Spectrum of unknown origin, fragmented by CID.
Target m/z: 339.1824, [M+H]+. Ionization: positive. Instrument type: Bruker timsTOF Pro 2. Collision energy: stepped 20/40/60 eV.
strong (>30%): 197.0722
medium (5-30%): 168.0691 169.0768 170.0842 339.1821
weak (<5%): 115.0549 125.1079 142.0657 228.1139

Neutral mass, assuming [M+H]+: 339.1824 - 1.0073 = 338.1751 Da.
At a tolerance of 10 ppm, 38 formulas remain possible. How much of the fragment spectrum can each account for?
C10H24FN8O2P +2.2 ppm, 98%
C19H22N4O2 +2.5 ppm, 100%
C11H26N6O4S +4.4 ppm, 82%
C14H23ClN8 +5.0 ppm, 80%
Given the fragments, C19H22N4O2 is the most plausible formula (+2.5 ppm; RDBE 11).
The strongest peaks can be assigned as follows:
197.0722 C12H9N2O+, loss of C7H14N2O
170.0842 C11H10N2+, loss of C8H13N2O2
169.0768 C11H9N2+, loss of C8H14N2O2
168.0691 C11H8N2+, loss of C8H15N2O2
Parts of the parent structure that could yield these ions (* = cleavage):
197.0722 *C(=O)c1ccc(Nc2ccncc2)cc1
170.0842 *c1ccc(Nc2ccncc2)cc1
169.0768 *c1ccc(Nc2ccncc2)cc1
168.0691 *c1ccc(Nc2ccncc2)cc1
Compound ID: N-methyl-N-[2-(2-oxopyrrolidin-1-yl)ethyl]-4-[(pyridin-4-yl)amino]benzamide; molecular formula C19H22N4O2; SMILES c1cnccc1Nc1ccc(C(=O)N(C)CCN2CCCC2=O)cc1
